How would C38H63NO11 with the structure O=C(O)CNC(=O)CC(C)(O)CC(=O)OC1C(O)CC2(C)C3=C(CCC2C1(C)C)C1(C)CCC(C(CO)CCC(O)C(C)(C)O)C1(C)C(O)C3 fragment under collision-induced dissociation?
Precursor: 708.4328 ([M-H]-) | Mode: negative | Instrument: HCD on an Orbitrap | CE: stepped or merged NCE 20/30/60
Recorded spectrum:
strong (>30%): 182.0456 138.0558 74.0244 200.0560 158.0458
medium (5-30%): 116.0352
weak (<5%): 123.0323 100.0038
